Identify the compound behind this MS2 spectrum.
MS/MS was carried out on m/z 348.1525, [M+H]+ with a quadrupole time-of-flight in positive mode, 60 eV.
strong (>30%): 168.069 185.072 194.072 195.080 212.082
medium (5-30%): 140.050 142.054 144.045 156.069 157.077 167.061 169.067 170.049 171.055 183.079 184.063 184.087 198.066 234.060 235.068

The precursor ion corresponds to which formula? C18H20F2N3O2+. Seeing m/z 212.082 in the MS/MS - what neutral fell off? C6H10F2O. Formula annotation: C18H19F2N3O2. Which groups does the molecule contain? aniline nitrogen, nitrile, benzene ring, pyridine, morpholine. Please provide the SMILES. CC(C)C1CN(c2c(C#N)cnc3ccc(OC(F)F)cc23)CCO1.
